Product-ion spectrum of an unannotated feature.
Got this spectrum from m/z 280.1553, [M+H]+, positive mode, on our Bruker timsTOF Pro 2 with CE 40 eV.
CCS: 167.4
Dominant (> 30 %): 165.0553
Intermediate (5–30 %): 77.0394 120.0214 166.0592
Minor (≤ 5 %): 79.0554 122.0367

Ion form [M+H]+; neutral M computed as 280.1553 - 1.0073 = 279.1480.
Neutral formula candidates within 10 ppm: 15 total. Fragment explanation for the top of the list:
C12H22FNO5 -0.6 ppm, 93%
C8H21N7O2S +1.0 ppm, 91%
C15H21NO4 +3.5 ppm, 96%
Tie-break: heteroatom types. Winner C15H21NO4 (+3.5 ppm, RDBE 6); runner-up C12H22FNO5 needs more element kinds.
Formulas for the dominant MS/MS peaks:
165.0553 C9H9O3+, loss of C6H13NO
120.0214 C7H4O2+, loss of C8H18NO2
77.0394 C6H5+, loss of C9H17NO4; phenyl
The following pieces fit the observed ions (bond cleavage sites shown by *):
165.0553 *Cc1cc(OC)c2c(c1)OCO2
120.0214 *c1cc(*)c2c(c1)OCO2
Identity: 4-[(7-methoxy-1,3-dioxaindan-5-yl)methyl]-2,6-dimethylmorpholine, C15H21NO4, structure COc1cc(CN2CC(C)OC(C)C2)cc2c1OCO2.
